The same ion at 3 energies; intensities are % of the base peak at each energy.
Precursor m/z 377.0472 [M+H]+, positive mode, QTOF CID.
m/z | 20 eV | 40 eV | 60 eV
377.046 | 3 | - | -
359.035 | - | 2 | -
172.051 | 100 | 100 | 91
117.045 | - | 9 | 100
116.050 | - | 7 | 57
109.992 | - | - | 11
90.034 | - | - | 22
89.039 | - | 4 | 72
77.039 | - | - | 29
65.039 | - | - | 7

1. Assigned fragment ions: 172.051 C9H6N3O+; 90.034 C6H4N+; 77.039 C6H5+
2. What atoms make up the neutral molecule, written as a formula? C16H13ClN4O3S
3. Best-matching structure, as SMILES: CS(=O)(=O)c1ccc(Cl)c(NC(=O)c2cnn(-c3ccccc3)n2)c1
